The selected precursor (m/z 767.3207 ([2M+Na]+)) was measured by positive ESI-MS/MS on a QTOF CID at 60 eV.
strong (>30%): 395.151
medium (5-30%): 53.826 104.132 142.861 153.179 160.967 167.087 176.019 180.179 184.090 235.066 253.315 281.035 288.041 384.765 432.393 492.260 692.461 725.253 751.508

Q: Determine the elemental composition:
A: C18H23F3N2O3
Q: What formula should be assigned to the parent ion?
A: C36H46F6N4NaO6+
Q: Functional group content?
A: amide, benzene ring, trifluoromethyl
Q: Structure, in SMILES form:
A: CC(C)C1CC(NC(=O)CNC(=O)c2ccc(C(F)(F)F)cc2)CCO1
